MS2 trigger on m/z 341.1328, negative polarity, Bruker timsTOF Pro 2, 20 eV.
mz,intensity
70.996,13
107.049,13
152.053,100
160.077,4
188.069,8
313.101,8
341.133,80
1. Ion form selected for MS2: [M-H]-
2. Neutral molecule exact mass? 342.1402
3. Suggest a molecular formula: C19H22N2O2S
4. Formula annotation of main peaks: 313.101 C17H17N2O2S-; 152.053 C8H10NS-; 107.049 C7H7O-
5. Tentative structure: Cc1cccc2c1OCCC2NC(=O)c1sc(CC2CC2)nc1C
